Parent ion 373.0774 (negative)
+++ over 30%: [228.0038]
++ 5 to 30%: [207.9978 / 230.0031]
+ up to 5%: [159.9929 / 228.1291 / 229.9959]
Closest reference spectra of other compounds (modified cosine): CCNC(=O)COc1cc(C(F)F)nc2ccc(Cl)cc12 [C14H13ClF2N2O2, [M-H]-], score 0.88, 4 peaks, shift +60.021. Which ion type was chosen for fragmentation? [M+HCOO]-. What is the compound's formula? C15H15ClF2N2O2. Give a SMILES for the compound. CC(C)NC(=O)COc1cc(C(F)F)nc2ccc(Cl)cc12. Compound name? 2-{[6-chloro-2-(difluoromethyl)quinolin-4-yl]oxy}-N-(propan-2-yl)acetamide. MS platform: Bruker timsTOF Pro 2. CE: stepped 20/40/60 eV. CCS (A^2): 182.3.
